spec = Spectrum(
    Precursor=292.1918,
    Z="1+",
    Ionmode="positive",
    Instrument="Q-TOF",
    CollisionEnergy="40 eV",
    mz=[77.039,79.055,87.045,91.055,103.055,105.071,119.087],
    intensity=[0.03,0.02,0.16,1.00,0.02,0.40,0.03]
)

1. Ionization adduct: [M+H]+
2. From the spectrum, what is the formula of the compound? C17H25NO3
3. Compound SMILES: O1CCOC(C(=O)NCC(CC)(CC)c2ccccc2)C1
